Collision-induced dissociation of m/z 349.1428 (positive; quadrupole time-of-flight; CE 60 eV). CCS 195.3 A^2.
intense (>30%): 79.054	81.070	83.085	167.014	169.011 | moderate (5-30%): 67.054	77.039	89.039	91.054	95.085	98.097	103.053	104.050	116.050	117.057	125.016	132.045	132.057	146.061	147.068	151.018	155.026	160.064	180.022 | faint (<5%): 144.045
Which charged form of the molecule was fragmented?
[M+H]+
Elemental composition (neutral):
C17H21ClN4O2
Predicted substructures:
amide, methoxy, benzene ring, aryl chloride
Give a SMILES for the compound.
COc1cc(-c2cn(CC(=O)NC3CCCCC3)nn2)ccc1Cl
